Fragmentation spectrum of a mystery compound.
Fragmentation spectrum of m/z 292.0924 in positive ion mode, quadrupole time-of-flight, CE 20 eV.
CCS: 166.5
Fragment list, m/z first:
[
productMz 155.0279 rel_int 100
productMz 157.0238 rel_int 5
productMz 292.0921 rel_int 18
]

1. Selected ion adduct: [M+H]+
2. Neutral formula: C14H14FN3OS
3. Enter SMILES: CCNc1nc(C(=O)N2CCc3c(F)cccc32)cs1
